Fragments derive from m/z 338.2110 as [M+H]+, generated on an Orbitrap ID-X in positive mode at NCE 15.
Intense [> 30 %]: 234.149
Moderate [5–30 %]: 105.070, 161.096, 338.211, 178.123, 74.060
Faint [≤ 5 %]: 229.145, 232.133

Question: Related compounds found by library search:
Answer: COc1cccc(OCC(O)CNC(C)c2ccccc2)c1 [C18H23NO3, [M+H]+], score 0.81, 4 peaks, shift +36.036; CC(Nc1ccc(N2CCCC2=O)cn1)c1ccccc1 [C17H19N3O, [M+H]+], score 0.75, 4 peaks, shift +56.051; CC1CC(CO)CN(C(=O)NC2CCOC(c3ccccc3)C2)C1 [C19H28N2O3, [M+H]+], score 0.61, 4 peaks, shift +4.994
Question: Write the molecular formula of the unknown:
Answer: C22H27NO2
Question: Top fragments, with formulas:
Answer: 234.149 C14H20NO2+, 178.123 C11H16NO+, 161.096 C11H13O+, 105.070 C8H9+, 74.060 C3H8NO+
Question: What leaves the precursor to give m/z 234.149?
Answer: C8H8
Question: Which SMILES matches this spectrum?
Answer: CCC(=O)N(C1CCc2c(cccc2OC)C1)C(C)c1ccccc1
